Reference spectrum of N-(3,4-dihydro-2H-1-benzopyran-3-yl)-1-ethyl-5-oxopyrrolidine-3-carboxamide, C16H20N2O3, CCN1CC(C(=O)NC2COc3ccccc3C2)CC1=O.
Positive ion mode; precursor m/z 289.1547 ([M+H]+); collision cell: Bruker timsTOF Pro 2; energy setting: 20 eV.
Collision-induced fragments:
112.0757:7 133.0652:20 150.0916:10 232.0977:72 289.1551:100
Collision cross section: 163.2
